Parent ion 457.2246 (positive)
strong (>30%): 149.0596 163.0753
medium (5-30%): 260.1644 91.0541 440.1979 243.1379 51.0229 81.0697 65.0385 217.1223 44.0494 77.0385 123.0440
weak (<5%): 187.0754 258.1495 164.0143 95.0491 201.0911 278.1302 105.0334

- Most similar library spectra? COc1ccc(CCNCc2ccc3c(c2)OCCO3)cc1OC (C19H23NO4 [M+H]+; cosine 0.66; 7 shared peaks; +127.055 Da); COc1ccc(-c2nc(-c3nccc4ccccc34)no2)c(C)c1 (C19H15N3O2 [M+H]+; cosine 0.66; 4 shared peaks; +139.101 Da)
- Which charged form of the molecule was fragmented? [M+NH4]+
- Uncharged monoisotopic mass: 439.1907
- Candidate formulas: C24H26FN3O4 (+0.1 ppm), C18H31ClF5NO3 (-1.1 ppm), C18H27FN7O3P (+2.4 ppm); 74 CHNOPSFCl formulas within 5 ppm
- Formula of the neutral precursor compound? C24H26FN3O4
- Precursor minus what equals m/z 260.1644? C8H8FN3O2
- Identify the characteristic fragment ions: 91.0541 = benzyl/tropylium, 77.0385 = phenyl
- Compound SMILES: CC1c2cc3c(cc2C2(CCCC2)CN1C(=O)Nc1ccc(F)c(C(N)=O)c1)OCCO3
- Instrument: Orbitrap ID-X, MSn scans merged into one pseudo-MS2
- Which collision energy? stepped or merged NCE 20/30/40/60
